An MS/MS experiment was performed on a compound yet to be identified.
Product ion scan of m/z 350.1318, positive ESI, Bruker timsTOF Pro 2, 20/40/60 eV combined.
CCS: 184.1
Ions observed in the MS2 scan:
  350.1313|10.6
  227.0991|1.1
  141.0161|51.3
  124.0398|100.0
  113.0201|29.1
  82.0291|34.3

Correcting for [M+H]+, the parent compound comes out at 350.1318 - 1.0073 = 349.1245 Da.
formula_candidates=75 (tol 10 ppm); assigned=C17H17F2N3O3; error=+2.1 ppm; rdbe=10
Fragment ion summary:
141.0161 C7H3F2O+, loss of C10H15N3O2
124.0398 C6H6NO2+, loss of C11H12F2N2O
113.0201 C6H3F2+, loss of C11H15N3O3
82.0291 C4H4NO+, loss of C13H14F2N2O2
Fragment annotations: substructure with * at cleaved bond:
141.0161 *C(=O)c1ccc(F)c(F)c1
124.0398 *C(=O)c1c(C)noc1C
113.0201 *c1ccc(F)c(F)c1
Conclusion: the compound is Cc1noc(C)c1C(=O)N1CCN(C(=O)c2ccc(F)c(F)c2)CC1, formula C17H17F2N3O3.
